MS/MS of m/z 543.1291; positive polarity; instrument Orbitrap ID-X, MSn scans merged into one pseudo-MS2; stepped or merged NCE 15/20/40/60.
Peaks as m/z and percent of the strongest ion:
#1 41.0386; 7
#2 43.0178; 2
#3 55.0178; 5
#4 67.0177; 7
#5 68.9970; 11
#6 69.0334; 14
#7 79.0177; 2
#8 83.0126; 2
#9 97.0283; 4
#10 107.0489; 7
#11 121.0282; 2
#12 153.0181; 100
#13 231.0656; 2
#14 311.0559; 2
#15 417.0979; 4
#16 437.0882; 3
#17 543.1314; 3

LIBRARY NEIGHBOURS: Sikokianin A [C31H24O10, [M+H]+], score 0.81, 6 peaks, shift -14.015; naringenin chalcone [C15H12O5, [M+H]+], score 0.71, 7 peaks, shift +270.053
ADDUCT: [M+H]+
NEUTRAL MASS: 542.1213
CANDIDATE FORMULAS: C30H22O10 (+1.0 ppm), C24H26ClF6O3P (+1.1 ppm), C15H27ClN10O6S2 (-4.9 ppm); 341 CHNOPSFCl formulas within 5 ppm
FORMULA: C30H22O10
NP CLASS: Shikimates and Phenylpropanoids / Flavonoids / Flavanones
SMILES: O=C1c2c(O)cc(O)cc2OC(c2ccc(O)cc2)C1C1C(=O)c2c(O)cc(O)cc2OC1c1ccc(O)cc1
MAIN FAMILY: Thymelaeaceae
